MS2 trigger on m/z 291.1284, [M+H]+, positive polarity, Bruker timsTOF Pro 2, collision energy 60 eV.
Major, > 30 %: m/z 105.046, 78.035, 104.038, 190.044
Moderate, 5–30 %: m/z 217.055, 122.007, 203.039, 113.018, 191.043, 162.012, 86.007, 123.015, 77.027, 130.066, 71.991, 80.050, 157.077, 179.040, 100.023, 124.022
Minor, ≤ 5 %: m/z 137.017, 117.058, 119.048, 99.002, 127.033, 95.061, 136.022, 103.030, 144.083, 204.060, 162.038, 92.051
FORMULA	C14H18N4OS
GROUPS	aniline nitrogen; pyridine; morpholine
SMILES	CC1CN(c2nnc(-c3ccccn3)s2)CC(C)(C)O1
